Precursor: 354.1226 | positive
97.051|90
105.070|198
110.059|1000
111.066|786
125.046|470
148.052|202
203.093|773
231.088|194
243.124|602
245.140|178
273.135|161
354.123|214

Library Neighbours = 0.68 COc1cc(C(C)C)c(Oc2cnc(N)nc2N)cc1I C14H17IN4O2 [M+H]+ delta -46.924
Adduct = [M+H]+
Neutral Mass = 353.1158
Formula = C14H19N5O4S
Fragments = 243.124 C13H15N4O+; 203.093 C10H11N4O+; 125.046 C4H5N4O+; 111.066 C4H7N4+; 110.059 C4H6N4+
Smiles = COc1cc(C(C)C)c(Oc2cnc(N)nc2N)cc1S(N)(=O)=O
Name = Gefapixant
Instrument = Orbitrap ID-X
Collision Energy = 45% (normalized)
